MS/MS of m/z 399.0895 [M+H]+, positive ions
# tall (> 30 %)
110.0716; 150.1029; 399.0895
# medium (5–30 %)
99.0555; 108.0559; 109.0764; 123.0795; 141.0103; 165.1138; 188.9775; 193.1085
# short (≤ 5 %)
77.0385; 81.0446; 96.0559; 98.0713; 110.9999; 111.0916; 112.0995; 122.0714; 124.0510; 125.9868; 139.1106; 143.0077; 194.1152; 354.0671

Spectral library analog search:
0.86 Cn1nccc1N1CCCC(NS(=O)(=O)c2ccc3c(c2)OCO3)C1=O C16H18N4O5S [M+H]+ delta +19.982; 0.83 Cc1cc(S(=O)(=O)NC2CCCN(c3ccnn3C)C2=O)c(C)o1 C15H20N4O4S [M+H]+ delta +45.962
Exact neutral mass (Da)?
398.0816
Molecular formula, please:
C16H19ClN4O4S
Any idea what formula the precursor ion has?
C16H20ClN4O4S+
Annotate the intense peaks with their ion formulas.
165.1138 C8H13N4+; 150.1029 C8H12N3+; 141.0103 C7H6ClO+; 110.0716 C5H8N3+; 109.0764 C6H9N2+
Q: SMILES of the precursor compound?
COc1ccc(Cl)c(S(=O)(=O)NC2CCCN(c3ccnn3C)C2=O)c1
Instrument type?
Bruker timsTOF Pro 2
CE:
stepped 20/40/60 eV
Collision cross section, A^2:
190.7
